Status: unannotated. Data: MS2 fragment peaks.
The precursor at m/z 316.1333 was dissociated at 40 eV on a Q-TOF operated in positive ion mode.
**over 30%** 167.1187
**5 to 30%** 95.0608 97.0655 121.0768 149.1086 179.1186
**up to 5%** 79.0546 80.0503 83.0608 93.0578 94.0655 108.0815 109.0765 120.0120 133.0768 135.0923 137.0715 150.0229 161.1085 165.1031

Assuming [M+H]+, subtracting the adduct gives 316.1333 - 1.0073 = 315.1260 Da for the neutral.
formula_candidates=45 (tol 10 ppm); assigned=C13H21N3O4S; error=+2.4 ppm; rdbe=5
Going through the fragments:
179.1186 C10H15N2O+, loss of C3H7NO3S
167.1187 C9H15N2O+, loss of C4H7NO3S
149.1086 C9H13N2+, loss of C4H9NO4S
135.0923 C8H11N2+, loss of C5H11NO4S
133.0768 C8H9N2+, loss of C5H13NO4S
121.0768 C7H9N2+, loss of C6H13NO4S
97.0655 C6H9O+, loss of C7H13N3O3S
95.0608 C5H7N2+, loss of C8H15NO4S
83.0608 C4H7N2+, loss of C9H15NO4S
Give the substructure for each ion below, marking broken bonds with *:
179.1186 *CC1CCCOC1c1ccnn1C
167.1187 *C1CCCOC1c1ccnn1C
97.0655 *CC1CCCOC1*
95.0608 *C(*)c1ccnn1C
It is N-{[(2R,3S)-2-(1-methyl-1H-pyrazol-5-yl)oxan-3-yl]methyl}oxetane-3-sulfonamide, C13H21N3O4S; SMILES string Cn1nccc1C1OCCCC1CNS(=O)(=O)C1COC1.
Alternative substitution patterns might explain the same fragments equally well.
